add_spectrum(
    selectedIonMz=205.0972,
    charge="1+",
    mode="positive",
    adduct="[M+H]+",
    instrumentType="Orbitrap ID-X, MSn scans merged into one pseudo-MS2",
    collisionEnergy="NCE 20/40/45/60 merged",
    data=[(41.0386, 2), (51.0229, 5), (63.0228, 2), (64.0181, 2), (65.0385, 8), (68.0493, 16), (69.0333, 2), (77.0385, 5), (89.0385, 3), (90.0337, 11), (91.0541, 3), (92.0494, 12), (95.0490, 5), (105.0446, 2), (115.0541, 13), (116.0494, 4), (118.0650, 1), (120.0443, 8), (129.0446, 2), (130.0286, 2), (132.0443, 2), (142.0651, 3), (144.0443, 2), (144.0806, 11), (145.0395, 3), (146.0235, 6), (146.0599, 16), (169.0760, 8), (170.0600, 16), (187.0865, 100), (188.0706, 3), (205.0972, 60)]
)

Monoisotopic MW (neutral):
204.0899
What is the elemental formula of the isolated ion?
C11H13N2O2+
Give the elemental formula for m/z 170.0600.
C11H8NO+
Losses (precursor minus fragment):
H3N (ammonia) to 188.0706; H2O (water) to 187.0865; H4O2 (two waters) to 169.0760
Candidate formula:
C11H12N2O2
IHD?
7
Chemical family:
Diazanaphthalenes
Enter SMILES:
OCCCc1nc(O)c2ccccc2n1
Any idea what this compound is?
Pegamine
